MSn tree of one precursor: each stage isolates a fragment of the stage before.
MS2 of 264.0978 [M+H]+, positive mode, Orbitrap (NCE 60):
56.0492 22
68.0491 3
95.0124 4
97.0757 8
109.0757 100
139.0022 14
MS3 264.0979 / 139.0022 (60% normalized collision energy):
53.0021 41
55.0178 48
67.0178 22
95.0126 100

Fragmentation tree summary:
C12H14N3O4+, minus C6H11N3 gives C6H3O4+
Molecular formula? C12H13N3O4
Elucidated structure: Cc1c(CNC(=O)c2ccc(C(=O)O)o2)cnn1C
